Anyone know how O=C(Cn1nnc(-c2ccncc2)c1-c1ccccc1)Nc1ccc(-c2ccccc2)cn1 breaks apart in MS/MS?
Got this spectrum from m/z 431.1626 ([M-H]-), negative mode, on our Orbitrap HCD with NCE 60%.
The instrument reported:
(90.0345, 0.55)
(104.0502, 0.63)
(117.0455, 0.32) (C7H5N2-)
(118.0407, 0.70)
(129.0455, 0.12) (C8H5N2-)
(169.0767, 0.86) (C11H9N2-)
(205.0763, 0.17)
(221.0825, 1.00) (C13H9N4-)
